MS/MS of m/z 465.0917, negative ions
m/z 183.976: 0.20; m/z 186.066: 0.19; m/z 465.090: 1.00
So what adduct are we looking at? [M-H]-
Which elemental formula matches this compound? C23H23BrN4O2
Which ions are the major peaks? 186.066 C10H8N3O-; 183.976 C7H7BrN-
Chemical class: Organoheterocyclic compounds > Piperidines > N-acylpiperidines
Proper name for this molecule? N-(4-BROMO-2-METHYLPHENYL)-1-[1-(PYRIDIN-3-YL)-1H-PYRROLE-2-CARBONYL]PIPERIDINE-4-CARBOXAMIDE
SMILES: Cc1cc(Br)ccc1NC(=O)C1CCN(C(=O)c2cccn2-c2cccnc2)CC1
MS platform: Orbitrap ID-X
Collision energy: NCE 20
